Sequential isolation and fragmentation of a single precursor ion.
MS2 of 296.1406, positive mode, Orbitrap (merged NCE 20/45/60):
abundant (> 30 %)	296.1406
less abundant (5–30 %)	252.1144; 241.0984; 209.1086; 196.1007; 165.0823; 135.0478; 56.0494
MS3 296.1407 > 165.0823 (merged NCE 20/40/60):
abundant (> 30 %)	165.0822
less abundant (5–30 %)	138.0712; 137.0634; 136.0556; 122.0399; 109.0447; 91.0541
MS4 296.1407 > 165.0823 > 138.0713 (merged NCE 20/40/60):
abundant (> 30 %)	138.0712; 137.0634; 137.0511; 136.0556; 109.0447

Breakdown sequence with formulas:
C14H19FN3O3+ -(C5H9NO3)-> C9H10FN2+ -(CHN)-> C8H9FN+
Which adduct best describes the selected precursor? [M+H]+
What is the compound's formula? C14H18FN3O3
Report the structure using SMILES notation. C1COCCN1c1ccc(N2CC(CN)OC2=O)cc1F
